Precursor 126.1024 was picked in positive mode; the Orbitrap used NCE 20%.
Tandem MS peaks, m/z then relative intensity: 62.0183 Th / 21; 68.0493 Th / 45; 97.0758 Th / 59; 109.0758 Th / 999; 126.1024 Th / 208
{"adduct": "[M+H]+", "neutral_mass": "125.0953", "neutral_losses": "H3N (ammonia) to 109.0758", "formula": "C6H11N3", "name": "1-Methylhistamine", "smiles": "Cn1cnc(CCN)c1", "main_family": "Hominidae"}
